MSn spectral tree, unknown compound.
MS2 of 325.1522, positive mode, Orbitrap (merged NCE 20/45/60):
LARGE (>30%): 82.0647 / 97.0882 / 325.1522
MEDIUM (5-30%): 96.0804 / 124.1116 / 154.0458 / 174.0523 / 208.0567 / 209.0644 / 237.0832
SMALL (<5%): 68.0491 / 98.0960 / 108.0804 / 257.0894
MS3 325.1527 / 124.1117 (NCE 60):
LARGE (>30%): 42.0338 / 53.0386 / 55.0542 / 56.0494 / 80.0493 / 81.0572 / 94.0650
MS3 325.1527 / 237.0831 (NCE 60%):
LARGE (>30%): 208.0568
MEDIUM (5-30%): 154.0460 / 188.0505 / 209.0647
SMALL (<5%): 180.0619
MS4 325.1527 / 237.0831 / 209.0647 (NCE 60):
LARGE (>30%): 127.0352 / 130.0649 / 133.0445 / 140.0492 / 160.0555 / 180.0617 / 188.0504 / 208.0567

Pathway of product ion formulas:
C17H20F3N2O+, minus C9H6F3NO gives C8H14N+
C17H20F3N2O+, minus C5H9F gives C12H11F2N2O+, minus CH2N gives C11H9F2NO+
Which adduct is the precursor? [M+H-H2O]+
What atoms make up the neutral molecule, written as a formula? C17H21F3N2O2
SMILES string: CC1(O)CCCN(C2CCN(c3ccccc3C(F)(F)F)C2=O)C1
